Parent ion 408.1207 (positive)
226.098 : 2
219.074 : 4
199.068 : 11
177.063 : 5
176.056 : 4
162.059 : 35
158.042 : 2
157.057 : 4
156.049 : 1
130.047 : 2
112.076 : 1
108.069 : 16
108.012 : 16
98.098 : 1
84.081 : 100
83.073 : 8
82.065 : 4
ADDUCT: [M+H]+
CANDIDATE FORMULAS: C15H23Cl2N5O4 (+1.8 ppm), C16H20F3N3O4S (+1.9 ppm), C11H21ClF3N7O2S (+4.0 ppm), C22H15F6N (+6.3 ppm), C13H22Cl2F3N5O2 (+7.8 ppm); 170 CHNOPSFCl formulas within 10 ppm
FORMULA: C16H20F3N3O4S
SMILES: CC(=O)Nc1ccc(NC(=O)C2CCCN(S(C)(=O)=O)C2)c(C(F)(F)F)c1
NAME: N-[4-acetamido-2-(trifluoromethyl)phenyl]-1-methanesulfonylpiperidine-3-carboxamide
INSTRUMENT: Bruker timsTOF Pro 2
COLLISION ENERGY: 60 eV
CCS: 188.2
